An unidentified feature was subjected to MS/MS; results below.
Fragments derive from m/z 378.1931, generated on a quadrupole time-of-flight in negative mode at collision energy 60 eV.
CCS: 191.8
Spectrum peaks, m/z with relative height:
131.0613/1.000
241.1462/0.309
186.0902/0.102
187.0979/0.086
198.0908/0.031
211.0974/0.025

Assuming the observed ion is [M-H]-, M is 378.1931 + 1.0073 = 379.2004 Da.
There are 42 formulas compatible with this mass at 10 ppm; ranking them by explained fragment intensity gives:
C16H26ClN9 +1.1 ppm, 100%
C21H25N5O2 -1.2 ppm, 100%
C19H24F3N5 +5.3 ppm, 100%
Fragments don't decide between C21H25N5O2 and C16H26ClN9 here. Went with C21H25N5O2 (-1.2 ppm, RDBE 12).
Assigned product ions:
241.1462 C14H17N4-, loss of C7H7NO2
198.0908 C13H12NO-, loss of C8H12N4O
187.0979 C10H11N4-, loss of C11H13NO2
Answer: C21H25N5O2, COC(=O)c1cc(CNc2cc(-c3nnc4n3CCCCC4)ccc2C)c[nH]1
